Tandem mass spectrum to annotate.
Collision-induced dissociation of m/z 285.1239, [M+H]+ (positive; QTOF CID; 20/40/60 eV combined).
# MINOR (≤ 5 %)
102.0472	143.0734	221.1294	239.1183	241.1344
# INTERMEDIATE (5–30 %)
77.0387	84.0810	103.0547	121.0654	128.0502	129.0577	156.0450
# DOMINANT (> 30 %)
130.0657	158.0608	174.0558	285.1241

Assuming [M+H]+, what neutral mass results? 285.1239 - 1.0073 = 284.1166 Da.
We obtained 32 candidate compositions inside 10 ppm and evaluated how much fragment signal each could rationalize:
C7H18FN6O3P +1.5 ppm, 96%
C16H16N2O3 +1.9 ppm, 99%
C10H17N6O2P +5.5 ppm, 93%
C9H13FN8O2 +7.3 ppm, 96%
The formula C16H16N2O3 best accounts for the observed fragments, at +1.9 ppm and RDBE 10.
Which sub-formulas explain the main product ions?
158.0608 C10H8NO+, loss of C6H9NO2
156.0450 C10H6NO+, loss of C6H11NO2
130.0657 C9H8N+, loss of C7H9NO3
129.0577 C9H7N+, loss of C7H10NO3
128.0502 C9H6N+, loss of C7H11NO3
Possible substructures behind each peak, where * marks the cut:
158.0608 *C(=O)c1cccc2ccncc12
156.0450 *C(=O)c1cccc2ccncc12
130.0657 *c1cccc2ccncc12
129.0577 *c1cccc2ccncc12
The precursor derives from 1-(isoquinoline-8-carbonyl)piperidine-2-carboxylic acid (C16H16N2O3), SMILES O=C(O)C1CCCCN1C(=O)c1cccc2ccncc12.
